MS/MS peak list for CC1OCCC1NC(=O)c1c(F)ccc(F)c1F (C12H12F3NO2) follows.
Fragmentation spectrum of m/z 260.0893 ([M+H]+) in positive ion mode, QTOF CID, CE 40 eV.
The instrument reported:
{"peaks": [[81.013, 2], [131.011, 19], [159.006, 100], [176.033, 4]]}
